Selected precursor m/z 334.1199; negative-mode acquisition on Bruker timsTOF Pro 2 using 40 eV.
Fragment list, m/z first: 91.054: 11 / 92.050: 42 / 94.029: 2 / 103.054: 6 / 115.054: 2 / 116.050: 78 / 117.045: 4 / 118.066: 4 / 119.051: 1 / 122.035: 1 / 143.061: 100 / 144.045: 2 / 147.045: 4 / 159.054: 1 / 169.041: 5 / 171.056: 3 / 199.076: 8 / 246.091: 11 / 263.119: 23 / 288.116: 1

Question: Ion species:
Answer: [M-H]-
Question: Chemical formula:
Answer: C19H17N3O3
Question: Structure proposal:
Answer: O=C(NC(Cc1ccccc1)C(=O)O)c1cnn(-c2ccccc2)c1
